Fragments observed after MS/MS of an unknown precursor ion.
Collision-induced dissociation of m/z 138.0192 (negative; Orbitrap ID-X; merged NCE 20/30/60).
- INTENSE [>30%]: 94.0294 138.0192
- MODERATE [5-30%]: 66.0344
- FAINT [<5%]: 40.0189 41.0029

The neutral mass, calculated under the [M-H]- assumption, is 138.0192 + 1.0073 = 139.0265 Da.
Within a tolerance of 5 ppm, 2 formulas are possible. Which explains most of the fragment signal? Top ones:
C4H7F2NS -1.8 ppm, 21%
C6H5NO3 -3.4 ppm, 100%
The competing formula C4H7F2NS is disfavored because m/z 94.0294, explained by C6H5NO3 as C5H4NO-, is not a subformula ion of it.
Preferred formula C6H5NO3 -- -3.4 ppm, RDBE 5, strongest fragment support.
Product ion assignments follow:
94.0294 C5H4NO-, loss of carbon dioxide (CO2)
66.0344 C4H4N-, loss of C2O3
Likely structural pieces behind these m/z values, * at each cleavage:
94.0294 *c1ncccc1O
We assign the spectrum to 3-HYDROXYPICOLINIC ACID, formula C6H5NO3, SMILES O=C(O)c1ncccc1O.
Biosynthesis-based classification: Amino acids and Peptides / Small peptides / Aminoacids
